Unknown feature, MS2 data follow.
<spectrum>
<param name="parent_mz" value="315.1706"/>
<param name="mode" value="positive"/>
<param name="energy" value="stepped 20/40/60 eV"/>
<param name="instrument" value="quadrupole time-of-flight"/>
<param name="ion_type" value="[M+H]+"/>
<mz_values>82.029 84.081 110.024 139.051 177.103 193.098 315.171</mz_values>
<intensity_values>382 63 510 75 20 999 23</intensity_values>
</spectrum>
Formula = C18H22N2O3
Smiles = Cc1cc(C(=O)N2CCC(Oc3c(C)cccc3C)CC2)on1
